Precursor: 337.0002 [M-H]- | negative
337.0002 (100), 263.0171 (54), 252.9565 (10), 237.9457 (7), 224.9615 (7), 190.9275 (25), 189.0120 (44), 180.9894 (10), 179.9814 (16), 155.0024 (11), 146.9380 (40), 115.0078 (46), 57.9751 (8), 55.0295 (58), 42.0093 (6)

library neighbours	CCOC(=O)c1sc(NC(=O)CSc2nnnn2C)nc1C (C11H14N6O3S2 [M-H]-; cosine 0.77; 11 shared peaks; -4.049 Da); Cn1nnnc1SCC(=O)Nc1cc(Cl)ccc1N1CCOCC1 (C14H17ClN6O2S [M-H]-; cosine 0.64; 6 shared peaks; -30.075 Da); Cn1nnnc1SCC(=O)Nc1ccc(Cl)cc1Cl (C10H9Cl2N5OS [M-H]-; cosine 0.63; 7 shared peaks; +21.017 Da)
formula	C11H10N6OS3
fragments	179.9814 C7H4N2S2-; 155.0024 C4H3N4OS-; 115.0078 C2H3N4S-
rdbe	10
groups	amide; thioether; thiophene; thiazole
smiles	Cn1nnnc1SCC(=O)Nc1nc(-c2cccs2)cs1
instrument	Orbitrap ID-X
collision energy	NCE 20%
